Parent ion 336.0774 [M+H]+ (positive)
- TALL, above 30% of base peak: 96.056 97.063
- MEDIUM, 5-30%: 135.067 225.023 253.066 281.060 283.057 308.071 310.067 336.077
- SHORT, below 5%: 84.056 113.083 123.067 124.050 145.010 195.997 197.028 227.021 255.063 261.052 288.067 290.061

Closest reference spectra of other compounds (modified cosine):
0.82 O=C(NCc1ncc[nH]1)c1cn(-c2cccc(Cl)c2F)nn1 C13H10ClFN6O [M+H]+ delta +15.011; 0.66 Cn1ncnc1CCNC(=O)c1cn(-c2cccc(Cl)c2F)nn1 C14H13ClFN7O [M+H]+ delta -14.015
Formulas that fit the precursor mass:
C11H20Cl2FNO5 (-0.4 ppm), C13H11ClFN7O (+1.1 ppm), C10H12ClF2N7O2 (-2.3 ppm), C15H17ClF3NS (-6.3 ppm); 89 CHNOPSFCl formulas within 10 ppm
Formula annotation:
C13H11ClFN7O
Can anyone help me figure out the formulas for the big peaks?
124.050 C5H6N3O+; 113.083 C4H9N4+; 96.056 C4H6N3+
Detected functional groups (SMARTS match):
amide, benzene ring, aryl fluoride, aryl chloride
Resolved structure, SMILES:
c1cc(Cl)c(F)c(-n2cc(C(=O)NCc3ncnn3C)nn2)c1
MS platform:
Bruker timsTOF Pro 2
Collision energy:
20 eV
CCS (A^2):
179.3
